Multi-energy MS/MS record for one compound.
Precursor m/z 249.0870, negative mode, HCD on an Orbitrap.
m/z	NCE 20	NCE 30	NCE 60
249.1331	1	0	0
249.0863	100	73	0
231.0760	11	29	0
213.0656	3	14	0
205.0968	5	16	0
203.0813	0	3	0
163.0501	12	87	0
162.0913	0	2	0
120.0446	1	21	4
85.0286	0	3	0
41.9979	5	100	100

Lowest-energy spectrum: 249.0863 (C12H13N2O4-) on top. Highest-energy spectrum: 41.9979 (CNO-) on top.
adduct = [M-H]-
fragments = 231.0760 C12H11N2O3-; 213.0656 C12H9N2O2-; 205.0968 C11H13N2O2-; 163.0501 C8H7N2O2-; 120.0446 C7H6NO-; 41.9979 CNO-
formula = C12H14N2O4
smiles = O=C(O)CCCNC(=O)c1cccc(C(N)=O)c1
